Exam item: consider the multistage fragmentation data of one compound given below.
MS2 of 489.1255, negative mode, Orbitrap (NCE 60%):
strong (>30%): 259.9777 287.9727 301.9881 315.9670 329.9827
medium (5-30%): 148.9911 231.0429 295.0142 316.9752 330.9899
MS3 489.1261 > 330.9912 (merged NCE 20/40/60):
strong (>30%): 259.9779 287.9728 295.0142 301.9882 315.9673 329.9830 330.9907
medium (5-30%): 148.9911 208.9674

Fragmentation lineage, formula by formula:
C24H24Cl2FN4O2- -(C9H17FN)-> C15H7Cl2N3O2-
Question: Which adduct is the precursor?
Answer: [M-H]-
Question: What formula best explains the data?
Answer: C24H25Cl2FN4O2
Question: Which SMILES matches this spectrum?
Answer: COc1cc2c(Nc3ccc(Cl)c(Cl)c3F)ncnc2cc1OCC1CC2CN(C)CC2C1
Question: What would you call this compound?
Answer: Tesevatinib
